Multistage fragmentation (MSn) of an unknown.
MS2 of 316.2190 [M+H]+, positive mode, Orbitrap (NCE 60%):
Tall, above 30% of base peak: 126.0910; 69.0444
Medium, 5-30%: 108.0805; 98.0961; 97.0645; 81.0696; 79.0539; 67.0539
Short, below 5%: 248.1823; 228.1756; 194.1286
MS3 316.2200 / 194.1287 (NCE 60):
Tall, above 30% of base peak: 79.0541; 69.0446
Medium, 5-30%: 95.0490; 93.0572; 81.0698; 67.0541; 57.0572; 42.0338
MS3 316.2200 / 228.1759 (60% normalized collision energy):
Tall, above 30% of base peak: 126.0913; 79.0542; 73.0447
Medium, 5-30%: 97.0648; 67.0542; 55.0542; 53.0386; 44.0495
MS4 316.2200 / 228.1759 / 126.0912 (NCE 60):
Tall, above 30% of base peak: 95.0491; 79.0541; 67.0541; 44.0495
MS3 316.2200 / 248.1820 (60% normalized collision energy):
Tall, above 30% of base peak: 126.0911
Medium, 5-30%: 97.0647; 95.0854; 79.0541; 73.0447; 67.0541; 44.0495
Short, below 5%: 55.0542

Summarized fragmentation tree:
C16H28F2N3O+, minus C6H12F2 gives C10H16N3O+
C16H28F2N3O+, minus C3H5FN2 gives C13H23FNO+, minus C6H11F gives C7H12NO+
C16H28F2N3O+, minus C3H4N2 gives C13H24F2NO+
{"formula": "C16H27F2N3O", "smiles": "CCC(F)(F)C(C)(C)CNC1CC(Cn2ccnc2)CC1O"}
